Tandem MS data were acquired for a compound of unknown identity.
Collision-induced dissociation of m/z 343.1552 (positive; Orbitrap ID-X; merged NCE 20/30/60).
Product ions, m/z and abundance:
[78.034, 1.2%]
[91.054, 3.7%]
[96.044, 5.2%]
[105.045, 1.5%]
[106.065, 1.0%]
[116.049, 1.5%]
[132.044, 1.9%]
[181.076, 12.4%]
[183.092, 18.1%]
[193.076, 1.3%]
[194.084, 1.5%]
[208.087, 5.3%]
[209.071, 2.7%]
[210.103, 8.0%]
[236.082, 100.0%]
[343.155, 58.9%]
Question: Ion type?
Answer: [M+H]+
Question: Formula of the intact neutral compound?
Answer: C21H18N4O
Question: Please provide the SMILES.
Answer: c1(NC(=O)NCc2ccccc2)c(-c2ccccc2)nc2ccccn12
Question: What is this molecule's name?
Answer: 1-BENZYL-3-{2-PHENYLIMIDAZO[1,2-A]PYRIDIN-3-YL}UREA
